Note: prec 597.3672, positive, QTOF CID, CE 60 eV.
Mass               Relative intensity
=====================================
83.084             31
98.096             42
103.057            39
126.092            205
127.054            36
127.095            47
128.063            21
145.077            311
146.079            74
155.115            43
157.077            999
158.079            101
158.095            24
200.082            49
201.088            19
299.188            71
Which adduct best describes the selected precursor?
[2M+H]+
What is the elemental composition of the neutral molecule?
C17H22N4O
Key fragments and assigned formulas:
299.188 C17H23N4O+; 200.082 C11H10N3O+; 157.077 C10H9N2+; 145.077 C9H9N2+; 126.092 C7H12NO+; 98.096 C6H12N+; 83.084 C6H11+
Which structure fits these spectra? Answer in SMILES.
CCC1CCN(C(=O)NCc2ccc(-n3cccn3)cc2)C1
